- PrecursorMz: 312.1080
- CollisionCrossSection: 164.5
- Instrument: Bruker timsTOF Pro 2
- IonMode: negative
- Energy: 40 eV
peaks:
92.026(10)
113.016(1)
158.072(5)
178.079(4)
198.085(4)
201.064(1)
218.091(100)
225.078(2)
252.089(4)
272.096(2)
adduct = [M-H]-
neutral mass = 313.1150
formula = C13H14F3N5O
smiles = O=C(c1cc[nH]n1)N1CCCC(c2ncc(C(F)(F)F)[nH]2)C1
